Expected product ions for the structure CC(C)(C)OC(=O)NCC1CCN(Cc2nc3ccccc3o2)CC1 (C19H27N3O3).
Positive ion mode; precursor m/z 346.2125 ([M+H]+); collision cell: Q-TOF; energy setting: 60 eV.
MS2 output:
strong (>30%): 110.0974 132.0453
medium (5-30%): 171.1133 82.0654 96.0811 84.0812 95.0734 108.0816 94.0656 104.0502 153.1031
weak (<5%): 127.1233 81.0702 79.0544 67.0548 77.0391
CCS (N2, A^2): 184.6
